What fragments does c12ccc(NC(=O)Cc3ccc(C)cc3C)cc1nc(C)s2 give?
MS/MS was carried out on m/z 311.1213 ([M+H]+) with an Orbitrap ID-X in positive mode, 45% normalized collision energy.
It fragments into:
| 119.0854 | 58 | C9H11+
| 124.0215 | 6 |
| 164.0403 | 4 | C8H8N2S+
| 165.0481 | 100 | C8H9N2S+
| 166.0322 | 5 |
| 191.0273 | 6 | C9H7N2OS+
| 311.1213 | 14 | C18H19N2OS+
